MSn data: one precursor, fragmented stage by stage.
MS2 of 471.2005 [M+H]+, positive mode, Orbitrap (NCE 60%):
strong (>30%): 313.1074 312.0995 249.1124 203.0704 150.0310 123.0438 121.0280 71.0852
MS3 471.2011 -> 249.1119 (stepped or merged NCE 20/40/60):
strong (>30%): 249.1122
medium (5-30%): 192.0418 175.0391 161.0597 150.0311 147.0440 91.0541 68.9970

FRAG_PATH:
C26H31O8+ -(C12H14O4)-> C14H17O4+
Proposed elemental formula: C26H30O8
Which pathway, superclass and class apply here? Polyketides; Aromatic polyketides
Structure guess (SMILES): CCCCCC(=O)Cc1cc(O)cc2c1C(=O)Oc1cc(O)c(C(=O)O)c(CCCCC)c1O2
Proper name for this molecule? Physodic acid
Source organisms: Hypogymnia vittata, Hypogymnia tubulosa and others
